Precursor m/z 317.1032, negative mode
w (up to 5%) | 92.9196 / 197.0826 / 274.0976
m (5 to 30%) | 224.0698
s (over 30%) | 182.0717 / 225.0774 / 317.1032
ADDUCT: [M-H]-
FORMULA: C18H14N4O2
CLASS: Substituted pyrroles
SMILES: Nc1cccc(-c2cc3c(Oc4cccc(O)c4)ncnc3[nH]2)c1
INSTRUMENT: Orbitrap ID-X
COLLISION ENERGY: merged NCE 20/45/60
